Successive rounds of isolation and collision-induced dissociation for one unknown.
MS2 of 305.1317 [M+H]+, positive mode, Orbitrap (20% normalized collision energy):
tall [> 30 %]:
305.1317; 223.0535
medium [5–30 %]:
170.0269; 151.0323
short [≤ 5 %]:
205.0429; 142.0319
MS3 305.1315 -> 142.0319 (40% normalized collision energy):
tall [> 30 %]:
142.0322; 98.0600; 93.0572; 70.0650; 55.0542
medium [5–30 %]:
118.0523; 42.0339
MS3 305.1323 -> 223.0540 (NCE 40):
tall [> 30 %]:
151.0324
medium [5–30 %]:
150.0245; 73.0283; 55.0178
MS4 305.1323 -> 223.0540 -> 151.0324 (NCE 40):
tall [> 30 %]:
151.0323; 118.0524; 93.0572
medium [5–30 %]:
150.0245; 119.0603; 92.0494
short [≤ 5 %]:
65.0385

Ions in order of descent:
C16H21N2O2S+ -(C6H10)-> C10H11N2O2S+ -(C3H4O2)-> C7H7N2S+
{"formula": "C16H20N2O2S", "smiles": "O=C(O)CCSc1nc2ccccc2n1C1CCCCC1"}
